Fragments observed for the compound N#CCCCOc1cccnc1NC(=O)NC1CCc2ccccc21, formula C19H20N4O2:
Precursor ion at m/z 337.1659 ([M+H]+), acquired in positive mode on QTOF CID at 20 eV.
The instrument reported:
peak_mz <- c(117.0706, 178.0982, 204.0772, 221.1041, 337.1673)
int <- c(23, 4, 15, 100, 5)
ion <- c("C9H9+", "C9H12N3O+", "C10H10N3O2+", "C10H13N4O2+", "C19H21N4O2+")
